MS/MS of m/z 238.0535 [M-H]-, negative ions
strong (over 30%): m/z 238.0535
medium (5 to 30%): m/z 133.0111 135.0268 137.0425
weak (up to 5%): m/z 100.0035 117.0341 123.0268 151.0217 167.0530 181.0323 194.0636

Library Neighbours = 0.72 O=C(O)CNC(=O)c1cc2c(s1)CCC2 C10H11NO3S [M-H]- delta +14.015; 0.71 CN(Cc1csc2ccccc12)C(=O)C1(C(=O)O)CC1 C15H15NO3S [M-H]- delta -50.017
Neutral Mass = 239.0616
Candidate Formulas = C6H14ClN5OS (+0.1 ppm), C8H11F2NO5 (+1.0 ppm), C9H15F2NS2 (-2.6 ppm), C11H13NO3S (-3.5 ppm); 6 CHNOPSFCl formulas within 5 ppm
Formula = C11H13NO3S
Precursor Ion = C11H12NO3S-
Groups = carboxylic acid, amide, thiophene
Name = 2-(4,5,6,7-tetrahydro-1-benzothiophen-2-ylformamido)acetic acid
Smiles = O=C(NCC(=O)O)c1cc2c(s1)CCCC2
Instrument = Orbitrap ID-X
Collision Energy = NCE 20%
